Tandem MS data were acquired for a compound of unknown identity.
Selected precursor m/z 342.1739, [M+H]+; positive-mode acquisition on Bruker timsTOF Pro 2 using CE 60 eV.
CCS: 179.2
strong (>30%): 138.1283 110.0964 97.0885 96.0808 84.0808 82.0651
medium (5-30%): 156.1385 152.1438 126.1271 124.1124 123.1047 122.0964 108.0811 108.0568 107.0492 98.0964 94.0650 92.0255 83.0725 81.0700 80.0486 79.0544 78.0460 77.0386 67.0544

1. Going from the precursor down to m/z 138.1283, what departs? C8H12O4S
2. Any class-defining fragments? 84.0808 = tetrahydropyridinium (piperidine type), 77.0386 = phenyl
3. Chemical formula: C17H27NO4S
4. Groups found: alcohol; methoxy; tertiary amine; benzene ring; piperidine
5. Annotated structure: OC(CC)C1CCCCN1CCS(=O)(=O)c1cccc(OC)c1
